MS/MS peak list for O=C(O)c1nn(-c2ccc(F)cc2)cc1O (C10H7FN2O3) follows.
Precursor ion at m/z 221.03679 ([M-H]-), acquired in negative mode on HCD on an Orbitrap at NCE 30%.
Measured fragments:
93.03400,6
95.02989,93 (C6H4F-)
110.04089,61
126.99530,5
139.01996,4
150.03578,100
221.03761,14 (C10H6FN2O3-)
